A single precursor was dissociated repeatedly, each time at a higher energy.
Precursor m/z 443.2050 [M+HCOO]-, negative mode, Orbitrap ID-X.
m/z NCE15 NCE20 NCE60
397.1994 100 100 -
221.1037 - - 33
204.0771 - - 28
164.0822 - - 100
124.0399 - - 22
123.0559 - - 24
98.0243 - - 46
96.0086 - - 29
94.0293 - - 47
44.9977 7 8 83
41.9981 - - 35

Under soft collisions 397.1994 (C20H25N6O3-) leads; under hard collisions 164.0822 (C8H10N3O-) leads.
FORMULA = C20H26N6O3
SMILES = c1ccnc(N2CCOCC2)c1CNC(=O)C1CC(=O)N(C)C1c1nccn1C
